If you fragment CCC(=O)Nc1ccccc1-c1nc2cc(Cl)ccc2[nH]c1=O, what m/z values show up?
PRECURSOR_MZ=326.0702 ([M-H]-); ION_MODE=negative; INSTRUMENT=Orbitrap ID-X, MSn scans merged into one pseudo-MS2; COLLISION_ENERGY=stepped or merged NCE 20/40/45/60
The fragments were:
major (over 30%) at m/z 252.033 / 216.057 / 326.069.
moderate (5 to 30%) at m/z 270.044 / 166.041 / 242.049 / 72.045.
minor (up to 5%) at m/z 206.072.
